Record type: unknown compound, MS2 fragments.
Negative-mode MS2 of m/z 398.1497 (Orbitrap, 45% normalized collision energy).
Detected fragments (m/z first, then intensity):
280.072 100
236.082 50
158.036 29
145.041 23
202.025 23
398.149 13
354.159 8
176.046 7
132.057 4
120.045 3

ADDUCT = [M-H]-
NEUTRAL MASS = 399.1583
FRAGMENTS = 354.159 C23H20N3O-; 280.072 C15H10N3O3-; 236.082 C14H10N3O-; 202.025 C9H4N3O3-; 176.046 C8H6N3O2-; 158.036 C8H4N3O-; 145.041 C8H5N2O-; 132.057 C7H6N3-
FORMULA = C24H21N3O3
SMILES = O=C(O)c1ccc2c(c1)nc(NC(=O)c1ccccc1)n2CCCc1ccccc1
